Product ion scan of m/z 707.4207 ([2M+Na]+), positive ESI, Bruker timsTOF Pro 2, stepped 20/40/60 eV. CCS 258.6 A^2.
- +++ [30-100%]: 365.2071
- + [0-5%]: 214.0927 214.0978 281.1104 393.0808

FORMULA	C18H26N6O
FRAGMENTS	365.2071 C18H26N6NaO+
SMILES	O=C(NCc1ccn(C2CCCC2)n1)N1CCCCC1c1cn[nH]c1
NAME	N-[(1-cyclopentyl-1H-pyrazol-3-yl)methyl]-2-(1H-pyrazol-4-yl)piperidine-1-carboxamide
